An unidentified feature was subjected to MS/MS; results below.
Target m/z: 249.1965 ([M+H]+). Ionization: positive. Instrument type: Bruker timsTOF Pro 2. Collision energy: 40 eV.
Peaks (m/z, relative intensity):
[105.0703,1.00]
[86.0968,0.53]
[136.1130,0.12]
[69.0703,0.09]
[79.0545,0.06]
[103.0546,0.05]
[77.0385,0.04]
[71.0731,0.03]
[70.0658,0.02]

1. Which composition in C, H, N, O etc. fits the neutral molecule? C15H24N2O
2. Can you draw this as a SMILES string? CN(CCc1ccccc1)C(=O)C(N)C(C)(C)C
